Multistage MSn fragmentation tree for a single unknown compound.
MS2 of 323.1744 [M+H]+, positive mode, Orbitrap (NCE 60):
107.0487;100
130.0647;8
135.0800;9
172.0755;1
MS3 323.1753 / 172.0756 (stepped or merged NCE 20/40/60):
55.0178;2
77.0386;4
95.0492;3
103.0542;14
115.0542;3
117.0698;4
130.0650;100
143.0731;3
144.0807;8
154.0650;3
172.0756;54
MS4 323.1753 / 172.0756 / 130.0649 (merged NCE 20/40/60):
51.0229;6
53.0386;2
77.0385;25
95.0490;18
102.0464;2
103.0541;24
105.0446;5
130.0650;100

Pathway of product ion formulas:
C20H23N2O2+, minus C9H13NO gives C11H10NO+, minus C2H2O gives C9H8N+
Best-fit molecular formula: C20H22N2O2. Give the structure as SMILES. CCOc1ccc(CNC(=O)CCc2cccc3[nH]ccc23)cc1. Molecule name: N-[(4-ETHOXYPHENYL)METHYL]-3-(1H-INDOL-4-YL)PROPANAMIDE.
